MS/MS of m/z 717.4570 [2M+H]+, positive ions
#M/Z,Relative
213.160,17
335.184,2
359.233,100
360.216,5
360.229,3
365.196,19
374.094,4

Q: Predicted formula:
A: C21H30N2O3
Q: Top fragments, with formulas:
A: 359.233 C21H31N2O3+, 213.160 C11H21N2O2+
Q: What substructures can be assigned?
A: amide, benzene ring, piperidine
Q: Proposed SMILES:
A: CCc1ccccc1CC(=O)N1CCC(CC2OCCC2C(N)=O)CC1
Q: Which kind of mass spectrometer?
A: Bruker timsTOF Pro 2
Q: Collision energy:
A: 20/40/60 eV combined
Q: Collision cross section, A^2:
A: 270.6
